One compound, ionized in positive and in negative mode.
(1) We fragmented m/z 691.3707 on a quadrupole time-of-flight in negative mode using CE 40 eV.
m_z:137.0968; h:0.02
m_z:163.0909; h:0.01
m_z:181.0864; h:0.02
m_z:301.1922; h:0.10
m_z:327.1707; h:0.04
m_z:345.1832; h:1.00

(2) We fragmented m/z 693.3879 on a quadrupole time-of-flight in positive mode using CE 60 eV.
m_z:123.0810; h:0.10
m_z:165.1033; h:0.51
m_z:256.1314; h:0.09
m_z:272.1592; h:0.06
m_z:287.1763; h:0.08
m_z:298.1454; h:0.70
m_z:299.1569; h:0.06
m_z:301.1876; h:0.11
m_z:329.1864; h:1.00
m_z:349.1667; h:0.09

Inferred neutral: 346.1890 from 691.3707 as [2M-H]-; 346.1903 from 693.3879 as [2M+H]+
Which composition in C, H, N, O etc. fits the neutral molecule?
C19H26N2O4
Annotate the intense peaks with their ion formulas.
from the [2M+H]+ precursor, 329.1864 C19H25N2O3+; 298.1454 C18H20NO3+; 256.1314 C16H18NO2+; 165.1033 C9H13N2O+; 123.0810 C8H11O+
Proper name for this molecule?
2-[1-({[2-methyl-5-(methylcarbamoyl)phenyl]carbamoyl}methyl)cyclohexyl]acetic acid
Give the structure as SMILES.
CNC(=O)c1ccc(C)c(NC(=O)CC2(CC(=O)O)CCCCC2)c1
